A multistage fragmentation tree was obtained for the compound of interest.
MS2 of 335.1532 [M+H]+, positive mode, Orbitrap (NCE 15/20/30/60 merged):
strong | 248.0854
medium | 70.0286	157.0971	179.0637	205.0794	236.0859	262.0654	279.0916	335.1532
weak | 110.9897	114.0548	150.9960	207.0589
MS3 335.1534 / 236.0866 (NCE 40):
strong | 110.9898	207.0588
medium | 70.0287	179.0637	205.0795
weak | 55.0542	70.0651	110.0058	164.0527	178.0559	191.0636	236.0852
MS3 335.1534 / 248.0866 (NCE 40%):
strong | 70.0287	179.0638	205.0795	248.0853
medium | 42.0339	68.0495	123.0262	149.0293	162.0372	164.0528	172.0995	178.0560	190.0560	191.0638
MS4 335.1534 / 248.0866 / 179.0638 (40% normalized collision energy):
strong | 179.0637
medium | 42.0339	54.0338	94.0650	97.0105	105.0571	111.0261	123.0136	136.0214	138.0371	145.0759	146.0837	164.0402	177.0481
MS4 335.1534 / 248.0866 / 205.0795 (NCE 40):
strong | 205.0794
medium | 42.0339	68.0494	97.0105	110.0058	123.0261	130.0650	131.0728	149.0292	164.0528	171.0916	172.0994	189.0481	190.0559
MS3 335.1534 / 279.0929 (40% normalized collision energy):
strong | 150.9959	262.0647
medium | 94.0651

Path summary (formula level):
C16H23N4O2S+, minus C4H8 gives C12H15N4O2S+
1. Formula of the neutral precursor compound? C16H22N4O2S
2. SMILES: O1CCN(C(=O)NCCn2nc(C)c(-c3ccsc3)c2C)CC1
